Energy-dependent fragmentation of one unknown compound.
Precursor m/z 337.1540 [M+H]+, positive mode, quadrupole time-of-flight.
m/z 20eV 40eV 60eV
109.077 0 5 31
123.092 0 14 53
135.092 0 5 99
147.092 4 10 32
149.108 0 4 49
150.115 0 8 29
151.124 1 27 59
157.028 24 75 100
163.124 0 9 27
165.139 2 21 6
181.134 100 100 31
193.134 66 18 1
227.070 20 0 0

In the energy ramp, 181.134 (C10H17N2O+) starts as the base peak and 157.028 (C5H6ClN4+) ends as it.
FRAGMENTS	227.070 C9H12ClN4O+, 193.134 C11H17N2O+, 181.134 C10H17N2O+, 165.139 C10H17N2+, 157.028 C5H6ClN4+, 151.124 C9H15N2+, 150.115 C9H14N2+, 149.108 C9H13N2+
FORMULA	C15H21ClN6O
SMILES	Cc1nn(C)c(C)c1C1OCCC1CNc1ncnc(N)c1Cl
